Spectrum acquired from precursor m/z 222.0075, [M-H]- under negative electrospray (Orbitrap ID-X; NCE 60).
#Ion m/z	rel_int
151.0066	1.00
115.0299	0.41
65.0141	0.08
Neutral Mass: 223.0149
Formula: C9H6ClN3O2
Precursor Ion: C9H5ClN3O2-
Smiles: O=C(O)c1cc(Cl)ccc1-n1cncn1
Name: 5-CHLORO-2-(1H-1,2,4-TRIAZOL-1-YL)BENZOIC ACID
